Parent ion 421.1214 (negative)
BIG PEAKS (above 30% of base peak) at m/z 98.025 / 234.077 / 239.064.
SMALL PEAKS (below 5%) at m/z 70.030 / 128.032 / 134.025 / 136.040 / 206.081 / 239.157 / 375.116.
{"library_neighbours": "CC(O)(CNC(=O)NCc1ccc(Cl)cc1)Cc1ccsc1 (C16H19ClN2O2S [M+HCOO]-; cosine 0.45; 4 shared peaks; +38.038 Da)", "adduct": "[M+HCOO]-", "candidate_formulas": "C19H18F2N2O4 (-0.7 ppm), C12H23F2N2O7P (+5.6 ppm), C17H26ClFN2S2 (+5.9 ppm); 131 CHNOPSFCl formulas within 10 ppm", "formula": "C19H18F2N2O4", "smiles": "COc1cc(CNC(=O)C2CC(=O)N(c3cc(F)cc(F)c3)C2)ccc1O", "name": "1-(3,5-difluorophenyl)-N-[(4-hydroxy-3-methoxyphenyl)methyl]-5-oxopyrrolidine-3-carboxamide", "instrument": "Bruker timsTOF Pro 2", "collision_energy": "stepped 20/40/60 eV", "ccs": "195.0"}
